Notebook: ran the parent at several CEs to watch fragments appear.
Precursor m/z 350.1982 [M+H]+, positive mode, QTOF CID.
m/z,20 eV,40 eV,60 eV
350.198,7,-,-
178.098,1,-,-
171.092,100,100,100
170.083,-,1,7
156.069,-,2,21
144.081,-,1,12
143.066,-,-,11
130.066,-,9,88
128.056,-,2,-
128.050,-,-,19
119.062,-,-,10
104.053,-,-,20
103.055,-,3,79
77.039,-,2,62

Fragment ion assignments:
171.092 C11H11N2+, 156.069 C10H8N2+, 130.066 C9H8N+, 128.050 C9H6N+, 77.039 C6H5+
Deduce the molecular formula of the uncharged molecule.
C20H23N5O
Canonical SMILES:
Cc1nn(-c2ccccc2)cc1CNc1cccnc1N1CCOCC1
